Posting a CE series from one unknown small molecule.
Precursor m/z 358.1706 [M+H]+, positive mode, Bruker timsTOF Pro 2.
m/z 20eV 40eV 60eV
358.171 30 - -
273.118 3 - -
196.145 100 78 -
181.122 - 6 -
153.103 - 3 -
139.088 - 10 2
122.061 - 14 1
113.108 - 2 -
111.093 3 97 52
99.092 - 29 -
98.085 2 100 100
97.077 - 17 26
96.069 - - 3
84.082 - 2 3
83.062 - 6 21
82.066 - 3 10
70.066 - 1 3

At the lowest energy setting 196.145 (C10H18N3O+) is the base peak; at the highest, 98.085 (C5H10N2+) is.
fragments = 196.145 C10H18N3O+; 139.088 C7H11N2O+; 122.061 C7H8NO+; 111.093 C6H11N2+; 99.092 C5H11N2+; 98.085 C5H10N2+; 97.077 C5H9N2+; 83.062 C4H7N2+
formula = C18H23N5OS
name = N-cyclopropyl-2-{4-[(5-phenyl-1,3,4-thiadiazol-2-yl)methyl]piperazin-1-yl}acetamide
smiles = C(C(=O)NC1CC1)N1CCN(Cc2nnc(-c3ccccc3)s2)CC1
